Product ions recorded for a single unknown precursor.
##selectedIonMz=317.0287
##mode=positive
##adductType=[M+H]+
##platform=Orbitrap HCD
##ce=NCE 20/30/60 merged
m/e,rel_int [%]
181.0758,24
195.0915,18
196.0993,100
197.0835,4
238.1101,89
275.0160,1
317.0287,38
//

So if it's [M+H]+, the molecule itself is 317.0287 - 1.0073 = 316.0214 Da.
Elemental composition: C15H13BrN2O, +0.9 ppm, RDBE 10.
Annotated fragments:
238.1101 C15H14N2O+, loss of a bromine radical (Br)
196.0993 C13H12N2+, loss of C2H2BrO
195.0915 C13H11N2+, loss of C2H3BrO
Substructure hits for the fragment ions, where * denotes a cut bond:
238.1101 *c1ccc2c(c1)c1cc(NC(C)=O)ccc1n2C
196.0993 *Nc1ccc2c(c1)c1cc(*)ccc1n2C
195.0915 *Nc1ccc2c(c1)c1cc(*)ccc1n2C
Solution: N-(6-bromo-9-methyl-9H-carbazol-3-yl)acetamide (C15H13BrN2O), SMILES CC(=O)Nc1ccc2c(c1)c1cc(Br)ccc1n2C.
